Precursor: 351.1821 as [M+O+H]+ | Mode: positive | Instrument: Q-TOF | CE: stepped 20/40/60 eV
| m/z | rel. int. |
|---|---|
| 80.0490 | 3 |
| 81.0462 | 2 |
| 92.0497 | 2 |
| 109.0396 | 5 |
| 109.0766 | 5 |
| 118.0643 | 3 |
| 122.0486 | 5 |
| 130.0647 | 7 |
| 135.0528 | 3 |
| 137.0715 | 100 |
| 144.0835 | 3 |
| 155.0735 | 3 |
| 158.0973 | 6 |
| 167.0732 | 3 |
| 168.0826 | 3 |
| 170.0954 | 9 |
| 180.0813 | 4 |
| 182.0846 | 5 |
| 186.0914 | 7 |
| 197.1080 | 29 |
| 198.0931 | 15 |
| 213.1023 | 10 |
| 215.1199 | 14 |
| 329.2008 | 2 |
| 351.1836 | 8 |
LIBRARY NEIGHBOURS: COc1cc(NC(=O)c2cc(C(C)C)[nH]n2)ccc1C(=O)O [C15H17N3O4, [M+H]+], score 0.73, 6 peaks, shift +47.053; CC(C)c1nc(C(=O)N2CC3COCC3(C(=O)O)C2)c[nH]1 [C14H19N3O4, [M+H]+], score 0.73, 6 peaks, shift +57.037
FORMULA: C20H22N4O
PRECURSOR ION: C20H23N4O2+
SMILES: c1[nH]c2ccccc2c1C1=CCN(C(=O)c2cn[nH]c2C(C)C)CC1
